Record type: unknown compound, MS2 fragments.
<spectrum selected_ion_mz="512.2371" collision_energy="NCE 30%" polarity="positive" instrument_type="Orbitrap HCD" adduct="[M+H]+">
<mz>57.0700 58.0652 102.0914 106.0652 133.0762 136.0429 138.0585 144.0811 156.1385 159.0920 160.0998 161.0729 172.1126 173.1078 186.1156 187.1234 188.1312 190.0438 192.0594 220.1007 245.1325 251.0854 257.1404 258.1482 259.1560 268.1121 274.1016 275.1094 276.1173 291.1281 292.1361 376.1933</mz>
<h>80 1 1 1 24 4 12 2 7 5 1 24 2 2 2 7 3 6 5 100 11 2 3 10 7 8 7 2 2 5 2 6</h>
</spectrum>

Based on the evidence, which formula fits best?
C23H37N5O4S2
Substructures:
amide, secondary amine, sulfonamide, thioether, benzene ring
Output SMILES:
CC(C)(C)C(=O)N1N=C(NC(=O)C(C)(C)C)SC1(CNS(=O)(=O)CCNCC)c1ccccc1
Record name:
Litronesib
